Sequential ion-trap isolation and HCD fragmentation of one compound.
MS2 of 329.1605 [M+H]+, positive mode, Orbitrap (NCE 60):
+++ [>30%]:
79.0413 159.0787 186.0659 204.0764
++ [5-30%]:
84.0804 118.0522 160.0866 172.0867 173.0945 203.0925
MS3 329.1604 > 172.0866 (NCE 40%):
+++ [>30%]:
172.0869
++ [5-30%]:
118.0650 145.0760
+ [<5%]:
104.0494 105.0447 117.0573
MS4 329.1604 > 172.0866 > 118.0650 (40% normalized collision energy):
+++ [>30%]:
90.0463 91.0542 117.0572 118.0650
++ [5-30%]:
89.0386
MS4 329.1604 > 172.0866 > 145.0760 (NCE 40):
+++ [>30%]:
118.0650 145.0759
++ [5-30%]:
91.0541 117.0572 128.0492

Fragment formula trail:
C17H21N4O3+ -(C7H11NO3)-> C10H10N3+ -(C2H2N2)-> C8H8N+
C17H21N4O3+ -(C7H11NO3)-> C10H10N3+ -(CHN)-> C9H9N2+
Question: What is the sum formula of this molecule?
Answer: C17H20N4O3
Question: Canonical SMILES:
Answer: Cn1nc(-c2ccncc2)cc1C(=O)N1CCCCC1CC(=O)O
